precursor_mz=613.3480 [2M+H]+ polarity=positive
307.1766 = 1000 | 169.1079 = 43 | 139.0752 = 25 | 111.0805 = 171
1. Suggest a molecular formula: C15H22N4O3
2. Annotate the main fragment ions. 307.1766 C15H23N4O3+; 169.1079 C7H13N4O+; 111.0805 C7H11O+
3. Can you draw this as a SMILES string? CC1(C(=O)N2CCCC(c3nc(=O)[nH][nH]3)C2)CC2CCC1O2
4. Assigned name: 5-(1-{2-methyl-7-oxabicyclo[2.2.1]heptane-2-carbonyl}piperidin-3-yl)-2,3-dihydro-1H-1,2,4-triazol-3-one
5. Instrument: Bruker timsTOF Pro 2
6. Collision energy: 40 eV
7. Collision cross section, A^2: 236.3
